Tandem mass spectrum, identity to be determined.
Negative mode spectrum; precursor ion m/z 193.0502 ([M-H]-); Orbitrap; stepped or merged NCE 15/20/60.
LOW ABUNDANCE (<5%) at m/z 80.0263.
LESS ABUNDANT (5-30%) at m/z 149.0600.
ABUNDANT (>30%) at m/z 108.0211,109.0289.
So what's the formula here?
C10H10O4
What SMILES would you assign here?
O=C(O)CC1COc2ccccc2O1
